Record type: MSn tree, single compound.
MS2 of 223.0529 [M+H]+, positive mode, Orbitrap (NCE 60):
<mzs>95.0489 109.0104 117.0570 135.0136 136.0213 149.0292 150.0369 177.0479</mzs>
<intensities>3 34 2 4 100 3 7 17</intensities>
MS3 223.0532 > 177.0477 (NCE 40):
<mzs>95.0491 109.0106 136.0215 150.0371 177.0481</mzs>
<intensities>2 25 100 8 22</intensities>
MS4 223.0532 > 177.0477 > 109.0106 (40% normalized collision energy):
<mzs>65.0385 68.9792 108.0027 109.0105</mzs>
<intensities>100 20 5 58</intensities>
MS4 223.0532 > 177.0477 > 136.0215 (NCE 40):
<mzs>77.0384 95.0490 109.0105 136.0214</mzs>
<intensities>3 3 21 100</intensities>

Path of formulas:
C10H11N2O2S+ -(CH2O2)-> C9H9N2S+ -(C2H3N)-> C7H6NS+
- Which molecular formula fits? C10H10N2O2S
- Annotation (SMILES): CN(CC(=O)O)c1nc2ccccc2s1
